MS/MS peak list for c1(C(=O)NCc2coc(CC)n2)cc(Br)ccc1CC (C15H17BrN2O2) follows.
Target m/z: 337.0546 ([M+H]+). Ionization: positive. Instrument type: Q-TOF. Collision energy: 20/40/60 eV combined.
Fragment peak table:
104.062=33 <C8H8+>
110.060=11 <C6H8NO+>
131.050=10 <C9H7O+>
132.057=36 <C9H8O+>
168.965=12 <C7H6Br+>
192.965=11 <C9H6Br+>
210.976=100 <C9H8BrO+>
337.055=12 <C15H18BrN2O2+>
